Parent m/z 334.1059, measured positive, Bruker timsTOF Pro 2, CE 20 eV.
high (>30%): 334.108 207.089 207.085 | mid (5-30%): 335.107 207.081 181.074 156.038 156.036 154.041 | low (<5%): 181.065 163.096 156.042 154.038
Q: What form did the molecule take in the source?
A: [M+H]+
Q: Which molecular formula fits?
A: C15H16ClN5O2
Q: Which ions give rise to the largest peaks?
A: 163.096 C8H11N4+, 154.041 C8H9ClN+
Q: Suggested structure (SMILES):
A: Cn1c(=O)c2c(ncn2CCNc2ccc(Cl)cc2)n(C)c1=O
